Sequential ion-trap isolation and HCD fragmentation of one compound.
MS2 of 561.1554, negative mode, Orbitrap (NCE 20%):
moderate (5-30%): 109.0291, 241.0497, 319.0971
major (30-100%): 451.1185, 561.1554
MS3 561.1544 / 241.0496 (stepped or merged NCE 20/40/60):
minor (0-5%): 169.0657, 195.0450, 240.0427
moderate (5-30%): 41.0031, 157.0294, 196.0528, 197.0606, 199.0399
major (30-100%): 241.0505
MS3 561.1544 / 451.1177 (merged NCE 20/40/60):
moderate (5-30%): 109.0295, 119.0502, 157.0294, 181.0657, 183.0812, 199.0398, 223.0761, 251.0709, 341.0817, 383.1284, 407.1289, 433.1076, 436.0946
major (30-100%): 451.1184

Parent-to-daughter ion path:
C34H25O8-, minus C20H16O4 gives C14H9O4-
C34H25O8-, minus C6H6O2 gives C28H19O6-
Give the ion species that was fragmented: [M-H]-. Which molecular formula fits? C34H26O8. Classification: Phenylpropanoids and polyketides > 2-arylbenzofuran flavonoids. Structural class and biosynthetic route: Shikimates and Phenylpropanoids; Isoflavonoids. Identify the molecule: Albanol A. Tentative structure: CC1=CC2c3c(O)cc(-c4cc5ccc(O)cc5o4)cc3OC3(c4ccc(O)cc4O)Oc4cc(O)ccc4C(C1)C23.
